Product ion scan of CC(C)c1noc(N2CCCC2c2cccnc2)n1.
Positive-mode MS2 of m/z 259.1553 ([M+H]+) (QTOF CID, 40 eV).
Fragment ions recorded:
**dominant** 117.058 118.065 130.065
**intermediate** 69.008 80.049 93.058 132.081 147.092 174.103 175.086
**minor** 92.049 103.054 105.070 106.065 115.055 157.076
CCS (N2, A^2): 165.9
